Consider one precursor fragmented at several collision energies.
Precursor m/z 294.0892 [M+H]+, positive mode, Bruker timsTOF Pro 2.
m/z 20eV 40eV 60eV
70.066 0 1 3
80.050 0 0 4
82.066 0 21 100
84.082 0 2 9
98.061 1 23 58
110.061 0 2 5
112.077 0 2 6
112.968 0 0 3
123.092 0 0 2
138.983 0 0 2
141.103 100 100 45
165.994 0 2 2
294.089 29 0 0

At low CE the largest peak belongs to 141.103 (C7H13N2O+); by high CE, 82.066 (C5H8N+) is largest.
- Annotated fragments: 141.103 C7H13N2O+; 98.061 C5H8NO+; 82.066 C5H8N+
- Provide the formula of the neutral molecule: C11H14F3N3OS
- Common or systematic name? N-methyl-1-{[5-(trifluoromethyl)-1,3-thiazol-2-yl]methyl}pyrrolidine-3-carboxamide
- Give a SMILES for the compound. CNC(=O)C1CCN(Cc2ncc(C(F)(F)F)s2)C1
